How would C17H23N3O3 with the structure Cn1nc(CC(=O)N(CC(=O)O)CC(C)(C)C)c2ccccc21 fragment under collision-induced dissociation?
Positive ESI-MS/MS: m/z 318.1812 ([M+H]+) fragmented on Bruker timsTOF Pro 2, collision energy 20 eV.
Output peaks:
100.1126; I=41
145.0766; I=85
146.1181; I=100
173.0714; I=38
191.0819; I=38
248.1029; I=3
272.1762; I=26
300.1716; I=34
318.1821; I=93
CCS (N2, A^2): 178.1
